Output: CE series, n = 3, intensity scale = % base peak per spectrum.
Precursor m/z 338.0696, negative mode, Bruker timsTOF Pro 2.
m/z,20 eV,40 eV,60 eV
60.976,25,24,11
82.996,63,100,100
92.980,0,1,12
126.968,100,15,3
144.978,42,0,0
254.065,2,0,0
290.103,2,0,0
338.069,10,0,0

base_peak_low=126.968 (C5H3S2-); base_peak_high=82.996 (C4H3S-)
1. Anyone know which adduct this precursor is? [M-H]-
2. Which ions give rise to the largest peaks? 144.978 C5H5OS2-; 126.968 C5H3S2-; 82.996 C4H3S-; 60.976 CHOS-
3. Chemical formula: C16H18FNO2S2
4. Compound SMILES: CC(C)C(NC(=O)CS(=O)c1cccs1)c1ccc(F)cc1
5. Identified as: N-[1-(4-fluorophenyl)-2-methylpropyl]-2-(thiophene-2-sulfinyl)acetamide
